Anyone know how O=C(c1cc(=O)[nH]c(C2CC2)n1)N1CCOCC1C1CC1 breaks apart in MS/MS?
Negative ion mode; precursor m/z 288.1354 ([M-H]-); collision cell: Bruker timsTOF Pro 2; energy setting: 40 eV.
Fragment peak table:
strong (>30%): 135.057
medium (5-30%): 66.036 134.049 179.047 288.138
weak (<5%): 160.052 163.052 204.079
